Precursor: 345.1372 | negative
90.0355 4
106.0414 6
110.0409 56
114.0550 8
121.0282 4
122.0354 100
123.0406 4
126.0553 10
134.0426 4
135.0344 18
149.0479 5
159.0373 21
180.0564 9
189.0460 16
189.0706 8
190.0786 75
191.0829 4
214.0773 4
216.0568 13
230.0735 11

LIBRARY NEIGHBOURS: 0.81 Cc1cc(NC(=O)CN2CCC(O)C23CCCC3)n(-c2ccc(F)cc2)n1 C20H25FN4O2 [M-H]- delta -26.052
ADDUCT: [M-H]-
NEUTRAL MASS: 346.1441
CANDIDATE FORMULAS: C17H19FN4O3 (+1.0 ppm), C10H27N4O5PS (+1.4 ppm), C14H20F2N4O4 (-2.3 ppm), C17H22N4O2S (-5.4 ppm); 70 CHNOPSFCl formulas within 10 ppm
FORMULA: C17H19FN4O3
PRECURSOR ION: C17H18FN4O3-
SMILES: Cc1cc(NC(=O)CN2CCCC2C(=O)O)n(-c2ccc(F)cc2)n1
INSTRUMENT: Bruker timsTOF Pro 2
COLLISION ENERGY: 60 eV
CCS: 182.6
